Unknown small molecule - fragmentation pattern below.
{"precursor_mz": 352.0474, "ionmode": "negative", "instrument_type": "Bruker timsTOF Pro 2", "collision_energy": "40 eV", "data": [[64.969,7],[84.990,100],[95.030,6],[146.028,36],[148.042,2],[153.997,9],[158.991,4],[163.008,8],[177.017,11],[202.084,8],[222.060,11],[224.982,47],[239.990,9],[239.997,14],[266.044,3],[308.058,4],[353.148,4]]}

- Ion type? [M-H]-
- Identify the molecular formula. C13H14F3NO5S
- Structure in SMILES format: O=C(O)C1CCN(S(=O)(=O)c2cccc(OC(F)(F)F)c2)CC1
- Library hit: 1-[3-(trifluoromethoxy)benzenesulfonyl]piperidine-4-carboxylic acid
